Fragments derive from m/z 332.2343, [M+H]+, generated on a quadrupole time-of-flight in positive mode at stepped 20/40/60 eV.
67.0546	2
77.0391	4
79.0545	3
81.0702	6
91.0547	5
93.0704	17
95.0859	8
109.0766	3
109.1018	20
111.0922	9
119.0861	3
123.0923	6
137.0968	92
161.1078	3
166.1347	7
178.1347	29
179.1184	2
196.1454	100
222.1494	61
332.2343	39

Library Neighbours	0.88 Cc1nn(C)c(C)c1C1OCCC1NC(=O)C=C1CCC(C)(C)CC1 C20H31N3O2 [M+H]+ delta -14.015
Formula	C19H29N3O2
Smiles	Cc1nn(C)c(C)c1C1OCCC1NC(=O)C=C1CCC(C)CC1
